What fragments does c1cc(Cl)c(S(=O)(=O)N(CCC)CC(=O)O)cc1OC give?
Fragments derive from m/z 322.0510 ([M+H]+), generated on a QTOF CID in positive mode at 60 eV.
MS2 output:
- INTENSE: 77.0386	110.9996	125.9872
- MODERATE: 75.0224	78.0471	97.9920
- FAINT: 63.0221	74.0153	113.0164
